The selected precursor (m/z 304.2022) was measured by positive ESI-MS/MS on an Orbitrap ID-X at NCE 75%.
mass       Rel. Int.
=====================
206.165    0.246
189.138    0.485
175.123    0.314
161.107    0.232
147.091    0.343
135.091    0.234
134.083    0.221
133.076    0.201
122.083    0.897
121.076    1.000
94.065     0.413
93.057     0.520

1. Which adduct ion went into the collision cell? [M+H]+
2. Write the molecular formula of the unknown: C17H25N3O2
3. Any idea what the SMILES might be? c1(N2CCC(CNC(=O)C3CCOC3)CC2)ccnc(C)c1
